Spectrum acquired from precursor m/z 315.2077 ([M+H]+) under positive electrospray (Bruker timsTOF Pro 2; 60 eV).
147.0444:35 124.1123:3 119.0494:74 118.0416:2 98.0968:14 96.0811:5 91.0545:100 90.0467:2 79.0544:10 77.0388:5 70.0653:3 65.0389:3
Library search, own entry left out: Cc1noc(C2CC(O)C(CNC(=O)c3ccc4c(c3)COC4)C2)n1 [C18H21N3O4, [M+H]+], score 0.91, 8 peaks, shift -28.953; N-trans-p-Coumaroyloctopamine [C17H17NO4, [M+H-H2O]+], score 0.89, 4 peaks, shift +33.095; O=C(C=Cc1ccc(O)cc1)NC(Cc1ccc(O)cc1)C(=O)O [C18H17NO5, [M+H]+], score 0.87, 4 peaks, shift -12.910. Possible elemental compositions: C11H28ClFN6O (+2.3 ppm), C10H28FN6O2P (+2.8 ppm), C19H26N2O2 (+3.2 ppm); 19 CHNOPSFCl formulas within 10 ppm. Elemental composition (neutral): C19H26N2O2. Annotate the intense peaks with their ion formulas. 147.0444 C9H7O2+; 119.0494 C8H7O+; 98.0968 C6H12N+; 96.0811 C6H10N+; 91.0545 C7H7+; 79.0544 C6H7+; 77.0388 C6H5+; 70.0653 C4H8N+. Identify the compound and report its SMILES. CCN1CCCC1C1CCCN1C(=O)c1ccc2c(c1)COC2.
